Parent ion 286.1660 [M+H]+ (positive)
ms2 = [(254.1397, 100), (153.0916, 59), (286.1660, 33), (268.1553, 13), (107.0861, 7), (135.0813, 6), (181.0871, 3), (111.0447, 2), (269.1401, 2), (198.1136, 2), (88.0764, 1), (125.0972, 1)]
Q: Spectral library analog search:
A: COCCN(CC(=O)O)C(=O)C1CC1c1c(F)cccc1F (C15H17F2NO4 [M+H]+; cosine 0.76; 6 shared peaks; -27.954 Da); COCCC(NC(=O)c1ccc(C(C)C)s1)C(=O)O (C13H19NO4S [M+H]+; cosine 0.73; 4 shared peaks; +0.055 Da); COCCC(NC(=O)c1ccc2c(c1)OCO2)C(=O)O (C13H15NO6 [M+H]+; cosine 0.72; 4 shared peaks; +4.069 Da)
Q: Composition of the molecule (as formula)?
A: C14H23NO5
Q: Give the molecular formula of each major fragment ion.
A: 268.1553 C14H22NO4+, 254.1397 C13H20NO4+, 153.0916 C9H13O2+, 135.0813 C9H11O+, 107.0861 C8H11+
Q: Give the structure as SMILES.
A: C(CO)(CNC(=O)C12CCC(C(=O)O)(CC1)CC2)OC
Q: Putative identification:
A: 4-[(3-hydroxy-2-methoxypropyl)carbamoyl]bicyclo[2.2.2]octane-1-carboxylic acid
Q: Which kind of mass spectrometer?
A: Bruker timsTOF Pro 2
Q: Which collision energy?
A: 20 eV
Q: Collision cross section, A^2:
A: 167.9
